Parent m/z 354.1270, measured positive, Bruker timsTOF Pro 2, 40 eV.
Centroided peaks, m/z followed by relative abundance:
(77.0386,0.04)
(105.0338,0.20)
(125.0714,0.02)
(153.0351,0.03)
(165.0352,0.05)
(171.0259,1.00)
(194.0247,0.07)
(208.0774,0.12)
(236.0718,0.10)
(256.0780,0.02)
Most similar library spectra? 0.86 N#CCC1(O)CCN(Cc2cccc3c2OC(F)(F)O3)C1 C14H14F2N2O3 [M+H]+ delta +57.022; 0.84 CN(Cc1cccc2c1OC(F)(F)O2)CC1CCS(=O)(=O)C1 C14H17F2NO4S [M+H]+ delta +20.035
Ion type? [M+H]+
Formula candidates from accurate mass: C17H21FNO4P (+1.4 ppm), C16H17F2N3O4 (+2.9 ppm), C14H16F5N3O2 (+9.8 ppm); 82 CHNOPSFCl formulas within 10 ppm
Suggest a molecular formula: C16H17F2N3O4
Ion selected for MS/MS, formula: C16H18F2N3O4+
Ring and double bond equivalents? 9
Which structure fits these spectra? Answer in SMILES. CCc1nnc(C2CN(Cc3cccc4c3OC(F)(F)O4)CCO2)o1
